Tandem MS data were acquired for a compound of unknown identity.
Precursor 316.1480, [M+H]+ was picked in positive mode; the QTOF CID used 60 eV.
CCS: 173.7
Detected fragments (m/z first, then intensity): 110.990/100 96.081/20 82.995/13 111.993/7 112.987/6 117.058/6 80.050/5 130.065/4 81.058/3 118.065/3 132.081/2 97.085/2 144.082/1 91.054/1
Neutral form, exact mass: 315.1405
Precursor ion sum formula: C17H22N3OS+
Which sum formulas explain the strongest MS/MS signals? 130.065 C9H8N+; 117.058 C8H7N+; 110.990 C5H3OS+; 96.081 C6H10N+; 82.995 C4H3S+; 80.050 C5H6N+
Give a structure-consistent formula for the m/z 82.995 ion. C4H3S+
Deduce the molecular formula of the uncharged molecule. C17H21N3OS
Unsaturation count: 9
What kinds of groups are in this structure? amide, tertiary amine, pyridine, pyrrolidine, thiophene
Structure, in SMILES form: CN(CC1CCN(C)C1c1cccnc1)C(=O)c1ccsc1
